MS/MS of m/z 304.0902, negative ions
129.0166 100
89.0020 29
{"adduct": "[M-H]-", "candidate_formulas": "C15H13F2N3O2 (-0.3 ppm), C13H18F2NO3P (-5.8 ppm), C9H15F4N3O4 (-7.8 ppm), C10H19F3NO4P (-9.5 ppm); 48 CHNOPSFCl formulas within 10 ppm", "formula": "C15H13F2N3O2", "fragments": "129.0166 C6H3F2O-, 89.0020 C6HO-", "smiles": "N#Cc1ccc(NCC(O)COc2ccc(F)c(F)c2)nc1", "instrument": "Bruker timsTOF Pro 2", "collision_energy": "60 eV", "ccs": "178.7"}
